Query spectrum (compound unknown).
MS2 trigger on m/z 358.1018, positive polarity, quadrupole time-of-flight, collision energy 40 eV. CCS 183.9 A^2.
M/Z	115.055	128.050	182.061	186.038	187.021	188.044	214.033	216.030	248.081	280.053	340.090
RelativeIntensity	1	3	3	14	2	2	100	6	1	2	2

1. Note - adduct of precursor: [M+H]+
2. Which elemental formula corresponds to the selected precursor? C21H16N3OS+
3. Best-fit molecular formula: C21H15N3OS
4. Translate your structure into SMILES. O=C(Nc1ccc2ccccc2n1)c1cccnc1Sc1ccccc1
